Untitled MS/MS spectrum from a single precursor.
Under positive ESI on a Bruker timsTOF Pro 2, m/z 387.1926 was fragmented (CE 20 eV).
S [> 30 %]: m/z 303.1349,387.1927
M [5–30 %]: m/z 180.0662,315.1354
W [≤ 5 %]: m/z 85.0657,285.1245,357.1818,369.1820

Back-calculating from [M+H]+, 387.1926 - 1.0073 yields a neutral mass of 386.1853 Da.
We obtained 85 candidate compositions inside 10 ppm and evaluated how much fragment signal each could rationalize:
C14H26N8O3S +1.2 ppm, 99%
C21H26N2O5 +3.0 ppm, 99%
C19H28F2N2O2S +3.5 ppm, 99%
Rather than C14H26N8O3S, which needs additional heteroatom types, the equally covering C21H26N2O5 is selected (+3.0 ppm, RDBE 10).
Fragment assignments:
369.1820 C21H25N2O4+, loss of water (H2O)
315.1354 C17H19N2O4+, loss of C4H8O
303.1349 C16H19N2O4+, loss of C5H8O
180.0662 C9H10NO3+, loss of C12H17NO2
Likely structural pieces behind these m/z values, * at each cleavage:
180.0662 *C(=O)c1coc(C2CCOCC2)n1
Record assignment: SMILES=Cc1cc(NC(=O)c2coc(C3CCOCC3)n2)ccc1OC1CCOCC1; formula=C21H26N2O5
